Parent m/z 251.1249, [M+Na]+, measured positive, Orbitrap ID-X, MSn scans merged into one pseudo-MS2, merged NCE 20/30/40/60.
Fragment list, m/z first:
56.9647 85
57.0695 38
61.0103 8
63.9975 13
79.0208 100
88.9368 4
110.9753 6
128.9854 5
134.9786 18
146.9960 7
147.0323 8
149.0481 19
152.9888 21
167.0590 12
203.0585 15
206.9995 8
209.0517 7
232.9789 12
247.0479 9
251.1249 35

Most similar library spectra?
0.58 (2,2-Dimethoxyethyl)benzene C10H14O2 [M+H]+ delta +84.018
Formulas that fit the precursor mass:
C12H20O4 (-2.1 ppm), C13H21FS (+3.9 ppm)
What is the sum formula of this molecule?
C12H20O4
Exercise: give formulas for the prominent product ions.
57.0695 C4H9+
Are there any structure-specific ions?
57.0695 = butyl cation
To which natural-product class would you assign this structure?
Fatty acids; Fatty esters
Report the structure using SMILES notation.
CCCCOC(=O)C=CC(=O)OCCCC
Annotated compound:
Dibutyl
